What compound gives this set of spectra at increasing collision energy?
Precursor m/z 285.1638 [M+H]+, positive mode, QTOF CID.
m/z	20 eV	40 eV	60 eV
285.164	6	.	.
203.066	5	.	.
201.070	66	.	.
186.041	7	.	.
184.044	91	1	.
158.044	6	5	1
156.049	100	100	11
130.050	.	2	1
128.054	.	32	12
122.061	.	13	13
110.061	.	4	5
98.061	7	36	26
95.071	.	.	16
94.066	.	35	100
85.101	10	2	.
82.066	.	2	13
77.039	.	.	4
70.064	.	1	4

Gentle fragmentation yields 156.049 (C7H10NOS+) as the main ion, while stronger fragmentation makes 94.066 (C6H8N+) the main ion.
Annotated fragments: 201.070 C8H13N2O2S+; 184.044 C8H10NO2S+; 156.049 C7H10NOS+; 128.054 C6H10NS+; 122.061 C7H8NO+; 98.061 C5H8NO+; 94.066 C6H8N+; 82.066 C5H8N+. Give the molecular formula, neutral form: C14H24N2O2S. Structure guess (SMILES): C1(=O)CCC2(C)SCC(C(=O)NC(C)(CC)CC)N12. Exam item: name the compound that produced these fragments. 7a-methyl-N-(3-methylpentan-3-yl)-5-oxo-hexahydropyrrolo[2,1-b][1,3]thiazole-3-carboxamide.
